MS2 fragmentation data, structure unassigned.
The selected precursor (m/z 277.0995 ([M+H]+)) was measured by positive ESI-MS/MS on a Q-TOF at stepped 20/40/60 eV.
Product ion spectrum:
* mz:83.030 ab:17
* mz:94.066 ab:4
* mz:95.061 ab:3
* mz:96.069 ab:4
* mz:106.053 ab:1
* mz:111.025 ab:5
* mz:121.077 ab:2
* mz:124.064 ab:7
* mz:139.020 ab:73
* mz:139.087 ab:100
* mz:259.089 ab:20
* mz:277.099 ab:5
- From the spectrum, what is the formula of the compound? C14H13FN2O3
- Give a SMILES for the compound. COc1ncc(C)cc1NC(=O)c1ccc(O)cc1F
